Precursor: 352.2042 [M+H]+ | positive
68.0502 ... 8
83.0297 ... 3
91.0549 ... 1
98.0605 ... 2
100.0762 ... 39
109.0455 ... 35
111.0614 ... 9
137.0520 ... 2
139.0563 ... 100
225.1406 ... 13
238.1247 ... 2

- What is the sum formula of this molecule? C18H26FN3O3
- What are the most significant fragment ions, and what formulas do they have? 139.0563 C8H8FO+, 109.0455 C7H6F+, 100.0762 C5H10NO+
- Any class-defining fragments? 109.0455 = fluorobenzyl
- Structural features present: amide; methoxy; secondary amine; tertiary amine; benzene ring; piperazine; pyrrolidine
- Proposed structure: C1CN(C(=O)C2CC(OC)CN2)CCN1Cc1cc(F)ccc1OC
- MS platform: Bruker timsTOF Pro 2
- Which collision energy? 40 eV
- CCS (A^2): 191.0
